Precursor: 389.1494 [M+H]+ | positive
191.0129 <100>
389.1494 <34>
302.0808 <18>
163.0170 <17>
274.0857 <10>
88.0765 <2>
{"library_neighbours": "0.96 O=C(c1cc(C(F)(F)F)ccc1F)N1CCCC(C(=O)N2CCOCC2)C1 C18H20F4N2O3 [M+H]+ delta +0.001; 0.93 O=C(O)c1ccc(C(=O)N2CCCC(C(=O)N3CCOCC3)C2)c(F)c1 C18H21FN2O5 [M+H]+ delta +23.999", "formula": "C18H20F4N2O3", "fragments": "302.0808 C14H12F4NO2+; 163.0170 C7H3F4+", "smiles": "O=C(c1ccc(F)c(C(F)(F)F)c1)N1CCCC(C(=O)N2CCOCC2)C1", "instrument": "Bruker timsTOF Pro 2", "collision_energy": "20/40/60 eV combined", "ccs": "188.4"}
